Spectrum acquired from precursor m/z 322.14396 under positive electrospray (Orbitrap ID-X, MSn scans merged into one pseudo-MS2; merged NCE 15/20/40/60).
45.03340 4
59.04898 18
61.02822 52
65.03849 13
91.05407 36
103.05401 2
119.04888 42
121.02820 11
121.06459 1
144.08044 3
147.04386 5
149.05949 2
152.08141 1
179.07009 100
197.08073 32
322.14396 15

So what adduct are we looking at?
[M+H]+
Give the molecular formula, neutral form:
C20H19NO3
Assign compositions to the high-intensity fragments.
179.07009 C10H11O3+, 147.04386 C9H7O2+, 121.02820 C7H5O2+, 119.04888 C8H7O+, 91.05407 C7H7+, 65.03849 C5H5+, 61.02822 C2H5O2+, 59.04898 C3H7O+
Give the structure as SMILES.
COCCOc1ccccc1C(=O)Nc1cccc2ccccc12
